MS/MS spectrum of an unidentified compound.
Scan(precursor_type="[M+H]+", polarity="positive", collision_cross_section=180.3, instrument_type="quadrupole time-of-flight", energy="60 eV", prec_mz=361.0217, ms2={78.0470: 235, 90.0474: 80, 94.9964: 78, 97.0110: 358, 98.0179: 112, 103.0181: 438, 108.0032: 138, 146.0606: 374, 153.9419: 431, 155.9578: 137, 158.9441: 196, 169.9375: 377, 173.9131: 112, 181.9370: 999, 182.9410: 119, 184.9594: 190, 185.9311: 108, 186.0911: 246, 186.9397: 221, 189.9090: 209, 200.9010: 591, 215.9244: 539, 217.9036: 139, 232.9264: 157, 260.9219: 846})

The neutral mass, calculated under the [M+H]+ assumption, is 361.0217 - 1.0073 = 360.0144 Da.
Allowing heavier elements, C13H17BrN2O3S fits at +0.3 ppm (RDBE 6).
Breaking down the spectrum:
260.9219 C8H6BrO3S+, loss of C5H12N2
215.9244 C7H5BrOS+, loss of C6H13N2O2
200.9010 C6H2BrOS+, loss of C7H16N2O2
181.9370 C7H3BrO+, loss of C6H15N2O2S
153.9419 C6H3Br+, loss of C7H15N2O3S
Bond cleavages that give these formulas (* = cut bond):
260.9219 *C(=O)c1ccc(Br)c(S(C)(=O)=O)c1
181.9370 *C(=O)c1ccc(Br)c(*)c1
153.9419 *c1ccc(Br)c(*)c1
What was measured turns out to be O=S(C)(=O)c1cc(C(=O)N2CCNC(C)C2)ccc1Br, i.e. C13H17BrN2O3S.
Caveat: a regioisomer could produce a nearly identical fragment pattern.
